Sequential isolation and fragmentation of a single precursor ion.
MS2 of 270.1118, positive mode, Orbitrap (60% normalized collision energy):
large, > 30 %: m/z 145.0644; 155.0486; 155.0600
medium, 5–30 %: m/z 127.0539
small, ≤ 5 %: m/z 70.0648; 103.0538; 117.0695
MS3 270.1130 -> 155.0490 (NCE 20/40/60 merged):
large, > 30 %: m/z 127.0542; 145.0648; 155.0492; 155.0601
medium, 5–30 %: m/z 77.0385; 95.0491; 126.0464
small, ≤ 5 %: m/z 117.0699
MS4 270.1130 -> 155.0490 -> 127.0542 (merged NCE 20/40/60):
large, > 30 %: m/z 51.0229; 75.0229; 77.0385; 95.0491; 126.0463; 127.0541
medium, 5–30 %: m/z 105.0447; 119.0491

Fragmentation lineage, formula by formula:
C16H16NO3+ -(C5H9NO2)-> C11H7O+ -(CO)-> C10H7+
Selected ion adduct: [M+H]+. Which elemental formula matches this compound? C16H15NO3. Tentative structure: O=C(NC1(C(=O)O)CCC1)c1ccc2ccccc2c1.
